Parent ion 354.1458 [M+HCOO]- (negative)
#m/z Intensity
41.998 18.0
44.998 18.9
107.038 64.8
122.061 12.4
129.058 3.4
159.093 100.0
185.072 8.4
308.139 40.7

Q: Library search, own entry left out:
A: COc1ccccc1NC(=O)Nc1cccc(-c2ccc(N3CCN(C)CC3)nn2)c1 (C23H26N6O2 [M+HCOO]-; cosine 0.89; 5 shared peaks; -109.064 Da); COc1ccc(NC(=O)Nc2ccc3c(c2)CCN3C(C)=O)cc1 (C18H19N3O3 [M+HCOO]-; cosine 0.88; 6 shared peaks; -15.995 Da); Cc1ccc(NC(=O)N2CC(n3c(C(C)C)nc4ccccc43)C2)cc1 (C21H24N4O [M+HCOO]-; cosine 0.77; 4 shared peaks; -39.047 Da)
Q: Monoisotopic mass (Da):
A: 309.1477
Q: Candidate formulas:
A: C10H20F5N3O2 (+0.1 ppm), C18H19N3O2 (-0.4 ppm), C8H17F2N9O2 (+0.9 ppm), C15H20FN3O3 (-4.1 ppm); 14 CHNOPSFCl formulas within 5 ppm
Q: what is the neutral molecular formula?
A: C18H19N3O2
Q: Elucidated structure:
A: COc1ccccc1NC(=O)NCCc1c[nH]c2ccccc12
Q: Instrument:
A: Orbitrap ID-X, MSn scans merged into one pseudo-MS2
Q: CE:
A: stepped or merged NCE 15/20/40/60
